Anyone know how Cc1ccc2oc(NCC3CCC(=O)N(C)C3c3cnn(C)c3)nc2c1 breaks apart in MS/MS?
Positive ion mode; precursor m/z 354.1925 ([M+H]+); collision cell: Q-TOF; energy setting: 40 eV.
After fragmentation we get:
206.129 143
194.129 296
175.087 192
163.087 210
161.072 720
149.108 122
147.093 106
135.092 47
133.077 999
121.077 356
106.066 23
95.061 45
94.066 26
Ion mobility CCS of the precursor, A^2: 186.0
